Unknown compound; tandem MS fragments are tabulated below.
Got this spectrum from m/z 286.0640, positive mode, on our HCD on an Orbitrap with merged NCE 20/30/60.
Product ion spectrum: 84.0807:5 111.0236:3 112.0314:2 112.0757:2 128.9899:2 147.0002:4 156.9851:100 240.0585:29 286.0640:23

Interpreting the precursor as [M+H]+ gives M = 286.0640 - 1.0073, i.e. 285.0567 Da.
5 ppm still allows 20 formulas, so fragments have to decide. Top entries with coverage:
C13H13ClFNO3 -0.3 ppm, 100%
C12H13FNO4P +0.4 ppm, 100%
C14H11N3O2S -1.7 ppm, 96%
C8H10F3N3O5 -1.9 ppm, 99%
Tie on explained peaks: C13H13ClFNO3 vs C12H13FNO4P. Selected C13H13ClFNO3 at -0.3 ppm, RDBE 7.
Which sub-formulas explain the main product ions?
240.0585 C12H12ClFNO+, loss of formic acid (or H2O + CO) (CH2O2)
156.9851 C7H3ClFO+, loss of C6H11NO2
84.0807 C5H10N+, loss of C8H4ClFO3
Cleavage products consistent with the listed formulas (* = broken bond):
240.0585 *C1(C)CCN(C(=O)c2ccc(Cl)cc2F)C1
156.9851 *C(=O)c1ccc(Cl)cc1F
84.0807 *N1CCC(*)(C)C1
The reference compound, CC1(C(=O)O)CCN(C(=O)c2ccc(Cl)cc2F)C1, has the formula C13H13ClFNO3.
